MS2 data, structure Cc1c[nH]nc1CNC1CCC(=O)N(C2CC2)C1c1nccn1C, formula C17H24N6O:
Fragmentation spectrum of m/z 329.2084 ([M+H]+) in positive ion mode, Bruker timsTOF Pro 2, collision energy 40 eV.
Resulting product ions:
178.0980|100 C9H12N3O+ / 95.0610|59 C5H7N2+ /
150.1032|33 C8H12N3+ / 190.0980|32 C10H12N3O+ /
83.0613|15 C4H7N2+ / 136.0877|10 C7H10N3+ /
189.1145|5 C10H13N4+ / 162.1029|4 C9H12N3+ /
148.0877|4 C8H10N3+ / 109.0763|2 C6H9N2+ /
123.0923|2 C7H11N2+ / 121.0765|2 C7H9N2+ /
161.0717|2 C9H9N2O+
CCS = 175.1
